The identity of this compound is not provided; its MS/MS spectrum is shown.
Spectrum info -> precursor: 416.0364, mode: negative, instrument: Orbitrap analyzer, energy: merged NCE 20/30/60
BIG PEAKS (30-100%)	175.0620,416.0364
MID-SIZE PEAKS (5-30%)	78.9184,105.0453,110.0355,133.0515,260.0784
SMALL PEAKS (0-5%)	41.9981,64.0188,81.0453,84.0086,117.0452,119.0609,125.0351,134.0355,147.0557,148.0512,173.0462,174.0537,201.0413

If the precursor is [M-H]-, then M = 416.0364 + 1.0073 = 417.0437 Da.
The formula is C17H16BrN5O3 (+0.1 ppm, RDBE 12).
With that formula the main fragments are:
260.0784 C11H10N5O3-, loss of C6H5Br
175.0620 C8H7N4O-, loss of C9H8BrNO2
173.0462 C8H5N4O-, loss of C9H10BrNO2
133.0515 C6H5N4-, loss of C11H10BrNO3
78.9184 Br-, loss of C17H15N5O3; bromide
64.0188 C4H2N-, loss of C13H13BrN4O3
41.9981 CNO-, loss of C16H15BrN4O2; cyanate
These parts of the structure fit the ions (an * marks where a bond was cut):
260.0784 *C(O)CNC(=O)c1cnn(-c2ccc(=O)[nH]n2)c1C
175.0620 *c1cnn(-c2ccc(=O)[nH]n2)c1C
173.0462 *c1cnn(-c2ccc(=O)[nH]n2)c1C
We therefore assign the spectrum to Cc1c(C(=O)NCC(O)c2cccc(Br)c2)cnn1-c1ccc(=O)[nH]n1, a compound of formula C17H16BrN5O3.
